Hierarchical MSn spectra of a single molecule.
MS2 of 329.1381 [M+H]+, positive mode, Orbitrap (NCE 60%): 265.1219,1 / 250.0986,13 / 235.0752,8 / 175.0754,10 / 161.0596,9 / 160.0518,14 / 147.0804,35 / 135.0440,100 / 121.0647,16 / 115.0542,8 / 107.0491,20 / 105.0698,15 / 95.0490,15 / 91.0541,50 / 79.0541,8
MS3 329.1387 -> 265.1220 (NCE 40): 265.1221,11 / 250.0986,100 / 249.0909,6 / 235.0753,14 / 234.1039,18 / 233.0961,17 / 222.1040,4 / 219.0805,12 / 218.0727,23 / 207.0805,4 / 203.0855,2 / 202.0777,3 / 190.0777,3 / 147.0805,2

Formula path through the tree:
C19H21O5+ -(CH4O3)-> C18H17O2+
Which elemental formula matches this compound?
C19H20O5
Tentative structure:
COc1ccccc1C(=O)C(CCC(=O)O)c1ccccc1OC
What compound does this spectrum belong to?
4,5-bis(2-methoxyphenyl)-5-oxopentanoic acid
